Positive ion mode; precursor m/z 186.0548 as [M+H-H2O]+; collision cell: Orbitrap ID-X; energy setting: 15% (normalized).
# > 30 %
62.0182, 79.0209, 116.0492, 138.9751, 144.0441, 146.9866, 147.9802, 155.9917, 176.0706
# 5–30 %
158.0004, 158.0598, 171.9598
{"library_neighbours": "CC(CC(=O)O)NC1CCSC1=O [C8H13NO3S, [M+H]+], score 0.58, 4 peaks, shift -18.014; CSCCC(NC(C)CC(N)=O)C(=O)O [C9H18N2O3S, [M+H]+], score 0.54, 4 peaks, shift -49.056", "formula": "C11H9NO3", "fragments": "158.0598 C10H8NO+, 144.0441 C9H6NO+, 116.0492 C8H6N+", "rdbe": "8", "smiles": "Cc1oc(-c2ccccc2)nc1C(=O)O"}
